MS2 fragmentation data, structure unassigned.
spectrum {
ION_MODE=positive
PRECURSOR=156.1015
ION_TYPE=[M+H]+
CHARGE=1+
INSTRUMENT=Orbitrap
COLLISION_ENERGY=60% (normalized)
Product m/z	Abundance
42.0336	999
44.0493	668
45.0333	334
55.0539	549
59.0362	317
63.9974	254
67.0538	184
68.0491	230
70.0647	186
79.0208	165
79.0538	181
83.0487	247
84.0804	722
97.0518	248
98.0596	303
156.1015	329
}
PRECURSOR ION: C8H14NO2+
FRAGMENTS: 98.0596 C5H8NO+, 97.0518 C5H7NO+, 84.0804 C5H10N+, 83.0487 C5H7O+, 55.0539 C4H7+, 45.0333 C2H5O+, 44.0493 C2H6N+, 42.0336 C2H4N+
DIAGNOSTIC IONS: 84.0804 = tetrahydropyridinium (piperidine type), 70.0647 = pyrrolinium (proline/pyrrolidine immonium)
FORMULA: C8H13NO2
NP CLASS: Alkaloids; Ornithine alkaloids; Tropane alkaloids
GROUPS: alcohol; tertiary amine; piperidine; morpholine; pyrrolidine; epoxide
SMILES: CN1C2CC(O)CC1C1OC12
NAME: Scopine
